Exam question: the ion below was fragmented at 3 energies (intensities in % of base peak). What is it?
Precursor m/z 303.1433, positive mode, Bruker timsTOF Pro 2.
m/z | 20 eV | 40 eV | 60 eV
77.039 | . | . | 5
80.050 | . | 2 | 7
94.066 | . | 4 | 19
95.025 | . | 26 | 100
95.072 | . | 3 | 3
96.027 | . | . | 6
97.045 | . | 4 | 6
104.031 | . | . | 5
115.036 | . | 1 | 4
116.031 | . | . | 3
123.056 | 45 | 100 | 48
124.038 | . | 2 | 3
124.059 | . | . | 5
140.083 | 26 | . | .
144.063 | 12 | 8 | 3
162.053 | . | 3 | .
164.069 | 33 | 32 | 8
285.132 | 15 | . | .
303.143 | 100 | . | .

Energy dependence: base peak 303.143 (C13H18F3N4O+) at low CE -> 95.025 (C4H3N2O+) at high CE.
adduct	[M+H]+
formula	C13H17F3N4O
smiles	CCn1ccc(C(=O)NCC23CNCC2(C(F)(F)F)C3)n1
name	rac-1-ethyl-N-{[(1R,5S)-5-(trifluoromethyl)-3-azabicyclo[3.1.0]hexan-1-yl]methyl}-1H-pyrazole-3-carboxamide
